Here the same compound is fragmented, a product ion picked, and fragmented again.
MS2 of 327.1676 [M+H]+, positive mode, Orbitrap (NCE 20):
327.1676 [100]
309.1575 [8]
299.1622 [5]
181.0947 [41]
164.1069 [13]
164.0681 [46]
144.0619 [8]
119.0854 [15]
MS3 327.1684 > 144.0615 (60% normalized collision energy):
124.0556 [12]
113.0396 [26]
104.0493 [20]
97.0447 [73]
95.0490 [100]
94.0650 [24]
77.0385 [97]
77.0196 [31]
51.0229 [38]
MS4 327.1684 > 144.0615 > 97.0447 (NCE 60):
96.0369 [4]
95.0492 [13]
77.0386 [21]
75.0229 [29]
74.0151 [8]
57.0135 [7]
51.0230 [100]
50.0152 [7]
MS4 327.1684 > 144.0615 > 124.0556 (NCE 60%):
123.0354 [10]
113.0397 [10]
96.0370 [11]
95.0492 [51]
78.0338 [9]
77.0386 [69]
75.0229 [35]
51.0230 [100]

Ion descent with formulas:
C17H22F3N2O+ -(C10H14FNO)-> C7H8F2N+ -(CH2FN)-> C6H6F+
C17H22F3N2O+ -(C10H14FNO)-> C7H8F2N+ -(FH)-> C7H7FN+
formula	C17H21F3N2O
smiles	CCc1cccc(CC(=O)NCC23CNCC2(C(F)(F)F)C3)c1
